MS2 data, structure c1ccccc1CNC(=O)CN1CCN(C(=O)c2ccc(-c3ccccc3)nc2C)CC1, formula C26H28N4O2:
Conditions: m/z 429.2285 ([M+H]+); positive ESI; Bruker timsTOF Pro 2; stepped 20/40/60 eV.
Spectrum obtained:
peak	ProductMz	Relative	label
1	115.055	2
2	141.070	17
3	151.055	2	C12H7+
4	153.060	3
5	167.073	11	C12H9N+
6	168.081	48	C12H10N+
7	170.097	4	C12H12N+
8	196.076	100	C13H10NO+
9	198.092	16	C13H12NO+
10	294.160	3	C18H20N3O+
11	310.156	5	C18H20N3O2+
12	429.229	63	C26H29N4O2+
CCS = 212.3
